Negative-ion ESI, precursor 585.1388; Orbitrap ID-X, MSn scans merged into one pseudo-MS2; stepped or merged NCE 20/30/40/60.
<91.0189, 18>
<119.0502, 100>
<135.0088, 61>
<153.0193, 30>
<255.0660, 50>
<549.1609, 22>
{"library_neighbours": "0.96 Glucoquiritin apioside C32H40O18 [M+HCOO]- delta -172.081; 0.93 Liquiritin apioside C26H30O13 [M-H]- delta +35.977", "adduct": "[M+Cl]-", "formula": "C26H30O13", "fragments": "255.0660 C15H11O4-; 135.0088 C7H3O3-; 119.0502 C8H7O-", "class": "Phenylpropanoids and polyketides / Flavonoids", "name": "Isoliquiritin apioside", "smiles": "O=C(C=Cc1ccc(OC2OC(CO)C(O)C(O)C2OC2OCC(O)(CO)C2O)cc1)c1ccc(O)cc1O", "main_family": "Fabaceae"}
